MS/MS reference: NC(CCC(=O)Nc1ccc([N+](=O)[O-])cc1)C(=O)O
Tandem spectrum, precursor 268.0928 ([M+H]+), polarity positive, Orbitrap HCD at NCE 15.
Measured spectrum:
{268.0935 [22] (C11H14N3O5+); 251.0667 [20] (C11H11N2O5+); 222.0877 [9] (C10H12N3O3+); 139.0500 [30] (C6H7N2O2+); 130.0496 [100] (C5H8NO3+); 84.0441 [35] (C4H6NO+)}
